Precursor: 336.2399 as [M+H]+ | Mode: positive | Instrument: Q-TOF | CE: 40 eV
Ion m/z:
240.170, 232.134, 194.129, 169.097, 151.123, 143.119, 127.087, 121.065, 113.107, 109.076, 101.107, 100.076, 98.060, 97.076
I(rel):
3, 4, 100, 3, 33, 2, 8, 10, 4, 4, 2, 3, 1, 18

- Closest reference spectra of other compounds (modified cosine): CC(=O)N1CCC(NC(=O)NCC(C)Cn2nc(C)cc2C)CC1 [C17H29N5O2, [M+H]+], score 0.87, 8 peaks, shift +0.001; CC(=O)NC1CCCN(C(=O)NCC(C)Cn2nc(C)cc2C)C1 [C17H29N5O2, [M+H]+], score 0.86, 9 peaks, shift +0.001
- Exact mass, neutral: 335.2321
- Elemental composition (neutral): C17H29N5O2
- Resolved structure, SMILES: CC(=O)N1CCCN(C(=O)NCC(C)Cn2nc(C)cc2C)CC1
